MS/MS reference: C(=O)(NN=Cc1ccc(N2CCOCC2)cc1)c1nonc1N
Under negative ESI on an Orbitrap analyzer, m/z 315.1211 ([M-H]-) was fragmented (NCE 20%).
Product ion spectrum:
| m/z | rel. int. |
|---|---|
| 41.9980 | 8 |
| 57.0089 | 9 |
| 84.0198 | 100 |
| 315.1218 | 43 |
